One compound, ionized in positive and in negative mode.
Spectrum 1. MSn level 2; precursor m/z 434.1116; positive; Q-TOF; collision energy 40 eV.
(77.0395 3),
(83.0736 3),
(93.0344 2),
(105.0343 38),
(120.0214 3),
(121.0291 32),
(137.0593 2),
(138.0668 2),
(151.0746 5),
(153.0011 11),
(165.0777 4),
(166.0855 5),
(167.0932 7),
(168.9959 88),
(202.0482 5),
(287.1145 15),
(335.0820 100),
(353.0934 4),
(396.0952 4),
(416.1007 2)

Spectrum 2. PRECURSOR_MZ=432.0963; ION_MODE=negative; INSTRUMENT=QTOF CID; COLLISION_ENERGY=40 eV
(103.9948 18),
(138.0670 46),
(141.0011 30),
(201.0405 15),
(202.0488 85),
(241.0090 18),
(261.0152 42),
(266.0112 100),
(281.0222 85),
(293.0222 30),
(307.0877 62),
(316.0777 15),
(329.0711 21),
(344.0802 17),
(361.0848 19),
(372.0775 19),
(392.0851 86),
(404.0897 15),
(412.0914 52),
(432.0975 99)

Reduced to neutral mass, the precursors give 433.1043 from 434.1116 as [M+H]+, 433.1036 from 432.0963 as [M-H]-.
{"formula": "C16H18F3N5O4S", "fragments": "from the [M+H]+ precursor, 335.0820 C14H15N4O4S+, 202.0482 C9H7F3NO+, 168.9959 C7H5O3S+, 167.0932 C7H11N4O+", "smiles": "O=C(NCC(F)(F)F)c1cccc(S(=O)(=O)N2CCCC(c3nc(=O)[nH][nH]3)C2)c1", "name": "3-{[3-(5-oxo-2,5-dihydro-1H-1,2,4-triazol-3-yl)piperidin-1-yl]sulfonyl}-N-(2,2,2-trifluoroethyl)benzamide"}
